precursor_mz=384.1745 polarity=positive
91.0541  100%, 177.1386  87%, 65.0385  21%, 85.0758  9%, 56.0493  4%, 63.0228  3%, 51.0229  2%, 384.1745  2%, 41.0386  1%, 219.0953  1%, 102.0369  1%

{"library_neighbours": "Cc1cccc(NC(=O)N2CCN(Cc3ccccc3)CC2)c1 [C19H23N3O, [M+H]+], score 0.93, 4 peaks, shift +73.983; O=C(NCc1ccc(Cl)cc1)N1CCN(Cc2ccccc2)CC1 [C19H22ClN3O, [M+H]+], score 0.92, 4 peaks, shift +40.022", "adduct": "[M+H]+", "neutral_mass": "383.1667", "formula": "C21H25N3O2S", "fragments": "177.1386 C11H17N2+, 91.0541 C7H7+, 85.0758 C4H9N2+, 65.0385 C5H5+, 56.0493 C3H6N+", "smiles": "CCOC(=O)c1ccc(NC(=S)N2CCN(Cc3ccccc3)CC2)cc1", "instrument": "Orbitrap ID-X, MSn scans merged into one pseudo-MS2", "collision_energy": "NCE 15/20/40/60 merged"}
